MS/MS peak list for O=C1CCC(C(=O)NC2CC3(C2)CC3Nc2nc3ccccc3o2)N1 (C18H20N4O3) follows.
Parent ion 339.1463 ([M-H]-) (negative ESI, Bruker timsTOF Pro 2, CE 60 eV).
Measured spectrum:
large (over 30%): 133.042, 132.034
medium (5 to 30%): 118.029, 109.041, 82.029
small (up to 5%): 127.051, 108.045, 80.053
Collision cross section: 178.4
